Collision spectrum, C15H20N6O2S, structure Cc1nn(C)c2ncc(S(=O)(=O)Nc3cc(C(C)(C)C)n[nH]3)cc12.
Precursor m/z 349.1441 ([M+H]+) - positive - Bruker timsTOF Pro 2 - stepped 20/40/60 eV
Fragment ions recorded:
strong (>30%): 349.145 [C15H21N6O2S+]
medium (5-30%): 124.088 [C6H10N3+] 138.104 [C7H12N3+] 139.111 146.072 [C8H8N3+] 148.088 [C8H10N3+] 227.105 283.168
Collision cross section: 190.9
